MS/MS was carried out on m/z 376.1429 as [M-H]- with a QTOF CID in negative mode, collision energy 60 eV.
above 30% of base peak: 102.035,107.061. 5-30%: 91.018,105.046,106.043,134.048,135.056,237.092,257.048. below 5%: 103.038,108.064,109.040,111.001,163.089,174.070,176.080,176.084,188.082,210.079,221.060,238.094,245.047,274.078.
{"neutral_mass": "377.1506", "fragments": "257.048 C14H10ClN2O-; 135.056 C7H7N2O-; 107.061 C6H7N2-; 105.046 C6H5N2-; 102.035 C7H4N-", "formula": "C19H24ClN3O3", "groups": "amide, alcohol, benzene ring, pyrazole, aryl chloride", "smiles": "CC1Cc2c(C(=O)N(CCCO)Cc3cccc(Cl)c3)n[nH]c2C(C)O1"}
